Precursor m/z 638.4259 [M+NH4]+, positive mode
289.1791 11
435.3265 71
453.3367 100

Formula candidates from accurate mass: C35H56O9 (-0.6 ppm), C33H56ClF3N2O3 (-1.7 ppm), C27H57ClN10S2 (+3.7 ppm); 133 CHNOPSFCl formulas within 5 ppm
From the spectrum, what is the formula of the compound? C35H56O9
Precursor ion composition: C35H60NO9+
Which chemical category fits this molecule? Steroids and steroid derivatives / Steroidal glycosides
Assigned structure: CC(=CCCC(C)C1CC(O)C2(C)C3CCC4C(C)(C)C(OC5OCC(O)C(O)C5O)CCC45CC35CC(O)C12C)C(=O)O
Instrument: Orbitrap ID-X
CE: NCE 15
